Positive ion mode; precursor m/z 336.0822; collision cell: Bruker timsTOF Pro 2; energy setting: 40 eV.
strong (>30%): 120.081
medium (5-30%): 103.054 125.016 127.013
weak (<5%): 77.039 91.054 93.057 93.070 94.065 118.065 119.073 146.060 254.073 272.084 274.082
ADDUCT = [M+H]+
FORMULA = C17H18ClNO2S
SMILES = O=S(C)Cc1cccc(NC(=O)Cc2cccc(Cl)c2)c1C
